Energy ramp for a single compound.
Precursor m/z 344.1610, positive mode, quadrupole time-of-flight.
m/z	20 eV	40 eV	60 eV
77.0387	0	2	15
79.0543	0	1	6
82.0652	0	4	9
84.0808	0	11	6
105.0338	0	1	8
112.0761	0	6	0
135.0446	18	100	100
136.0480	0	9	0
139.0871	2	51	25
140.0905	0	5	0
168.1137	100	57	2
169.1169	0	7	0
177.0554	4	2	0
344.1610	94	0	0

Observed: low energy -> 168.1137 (C8H14N3O+) base peak; high energy -> 135.0446 (C8H7O2+) base peak.
- Adduct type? [M+H]+
- Which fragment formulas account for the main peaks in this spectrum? 168.1137 C8H14N3O+, 139.0871 C7H11N2O+, 135.0446 C8H7O2+, 84.0808 C5H10N+, 77.0387 C6H5+
- Based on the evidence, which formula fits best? C18H21N3O4
- Resolved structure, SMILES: Cc1noc(C2CCCN(C(=O)CCc3ccc4c(c3)OCO4)C2)n1
